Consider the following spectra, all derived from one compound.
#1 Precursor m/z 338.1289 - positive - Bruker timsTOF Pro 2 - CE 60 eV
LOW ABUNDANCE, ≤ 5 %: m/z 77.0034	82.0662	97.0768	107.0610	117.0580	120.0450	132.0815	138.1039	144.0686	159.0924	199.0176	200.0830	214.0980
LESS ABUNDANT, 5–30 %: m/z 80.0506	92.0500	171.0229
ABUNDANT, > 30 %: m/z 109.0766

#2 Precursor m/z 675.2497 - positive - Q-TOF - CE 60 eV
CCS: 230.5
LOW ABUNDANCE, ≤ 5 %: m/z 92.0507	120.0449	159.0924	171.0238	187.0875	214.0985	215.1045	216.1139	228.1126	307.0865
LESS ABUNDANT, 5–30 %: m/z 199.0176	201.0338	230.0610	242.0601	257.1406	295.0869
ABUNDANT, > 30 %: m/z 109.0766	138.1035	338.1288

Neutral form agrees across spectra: 337.1216 from 338.1289 as [M+H]+; 337.1212 from 675.2497 as [2M+H]+.
Formula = C14H19N5O3S
Fragments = from the [M+H]+ precursor, 199.0176 C7H7N2O3S+; 109.0766 C6H9N2+; 92.0500 C6H6N+; 80.0506 C5H6N+
Smiles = Cc1ncc(S(N)(=O)=O)cc1C(=O)N(C)Cc1cnn(C)c1C
